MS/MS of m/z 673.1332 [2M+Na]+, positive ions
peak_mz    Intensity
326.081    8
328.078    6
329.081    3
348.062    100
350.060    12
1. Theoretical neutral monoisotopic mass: 325.0717
2. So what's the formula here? C15H16ClNO5
3. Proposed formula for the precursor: C30H32Cl2N2NaO10+
4. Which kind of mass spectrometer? Bruker timsTOF Pro 2
5. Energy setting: 40 eV
6. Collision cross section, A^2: 231.3
